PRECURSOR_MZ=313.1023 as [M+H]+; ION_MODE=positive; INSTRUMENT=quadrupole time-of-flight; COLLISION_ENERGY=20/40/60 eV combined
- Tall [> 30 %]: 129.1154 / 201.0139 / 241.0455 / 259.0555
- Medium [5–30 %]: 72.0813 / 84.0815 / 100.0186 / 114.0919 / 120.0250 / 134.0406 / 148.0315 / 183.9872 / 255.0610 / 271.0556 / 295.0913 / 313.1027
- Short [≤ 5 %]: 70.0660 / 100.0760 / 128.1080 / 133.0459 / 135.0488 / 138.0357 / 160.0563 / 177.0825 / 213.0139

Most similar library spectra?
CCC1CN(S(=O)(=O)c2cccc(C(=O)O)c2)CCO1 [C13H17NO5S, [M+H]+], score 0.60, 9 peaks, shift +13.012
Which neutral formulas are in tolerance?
C14H14F6O (+0.4 ppm), C14H17FN2O3S (+2.0 ppm), C12H22FO4PS (-3.3 ppm); 56 CHNOPSFCl formulas within 10 ppm
Formula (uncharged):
C14H17FN2O3S
Fragment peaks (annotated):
259.0555 C10H12FN2O3S+; 241.0455 C10H10FN2O2S+; 201.0139 C7H6FN2O2S+; 129.1154 C7H15NO+; 84.0815 C5H10N+
Structure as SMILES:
CCC1CN(S(=O)(=O)c2cccc(F)c2C#N)CC(C)O1
